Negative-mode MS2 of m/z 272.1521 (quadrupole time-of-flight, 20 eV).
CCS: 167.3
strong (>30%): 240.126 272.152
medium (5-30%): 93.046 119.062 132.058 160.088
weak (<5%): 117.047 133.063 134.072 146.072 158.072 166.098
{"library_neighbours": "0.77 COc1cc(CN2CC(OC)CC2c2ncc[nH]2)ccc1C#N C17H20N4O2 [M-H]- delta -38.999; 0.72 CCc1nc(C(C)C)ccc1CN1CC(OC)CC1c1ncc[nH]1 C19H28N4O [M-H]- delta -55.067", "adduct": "[M-H]-", "neutral_mass": "273.1590", "formula": "C14H19N5O", "precursor_ion": "C14H18N5O-", "fragments": "240.126 C13H14N5-; 160.088 C9H10N3-; 132.058 C7H6N3-; 119.062 C7H7N2-; 93.046 C5H5N2-", "smiles": "COC1CC(c2ncc[nH]2)N(Cc2cnc(C)nc2)C1"}
